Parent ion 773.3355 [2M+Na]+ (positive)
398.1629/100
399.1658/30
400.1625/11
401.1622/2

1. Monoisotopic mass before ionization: 375.1729
2. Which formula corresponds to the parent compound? C18H25N5O2S
3. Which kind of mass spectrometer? Bruker timsTOF Pro 2
4. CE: 60 eV
5. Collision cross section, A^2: 265.2
